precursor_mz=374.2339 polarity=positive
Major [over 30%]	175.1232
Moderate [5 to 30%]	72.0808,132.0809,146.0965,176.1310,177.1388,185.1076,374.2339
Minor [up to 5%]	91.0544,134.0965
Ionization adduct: [M+H]+. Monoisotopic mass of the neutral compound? 373.2266. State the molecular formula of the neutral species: C23H27N5. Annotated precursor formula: C23H28N5+. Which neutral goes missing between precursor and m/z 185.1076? C11H15N3. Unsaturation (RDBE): 13. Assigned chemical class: Azoles / Pyrazoles. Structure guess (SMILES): Cc1nn(-c2ccccc2)c(C)c1C=NN1CCN(Cc2ccccc2)CC1. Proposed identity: SANT-1. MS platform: Orbitrap ID-X. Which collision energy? 20% (normalized).
